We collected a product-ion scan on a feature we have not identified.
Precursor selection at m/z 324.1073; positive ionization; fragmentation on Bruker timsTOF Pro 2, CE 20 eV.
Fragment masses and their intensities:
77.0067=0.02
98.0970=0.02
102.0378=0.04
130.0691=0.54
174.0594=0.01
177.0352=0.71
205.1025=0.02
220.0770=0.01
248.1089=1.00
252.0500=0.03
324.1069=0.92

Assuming [M+H]+, subtracting the adduct gives 324.1073 - 1.0073 = 323.1000 Da for the neutral.
54 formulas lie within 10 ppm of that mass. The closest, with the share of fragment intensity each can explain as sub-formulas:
C16H18FNO3S +2.7 ppm, 100%
C14H15F2N5S -5.0 ppm, 100%
C19H17NO2S +6.3 ppm, 100%
Fragment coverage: C16H18FNO3S equals C14H15F2N5S. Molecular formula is C16H18FNO3S (+2.7 ppm, RDBE 8).
Consistent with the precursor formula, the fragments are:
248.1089 C14H15FNO2+, loss of C2H4OS
177.0352 C10H6FO2+, loss of C6H13NOS
130.0691 C6H12NS+, loss of C10H7FO3
102.0378 C4H8NS+, loss of C12H11FO3
Solution: 4-(5-fluoro-3-methyl-1-benzofuran-2-carbonyl)-2,2-dimethyl-1lambda4-thiomorpholin-1-one (C16H18FNO3S), SMILES Cc1c(C(=O)N2CCS(=O)C(C)(C)C2)oc2ccc(F)cc12.
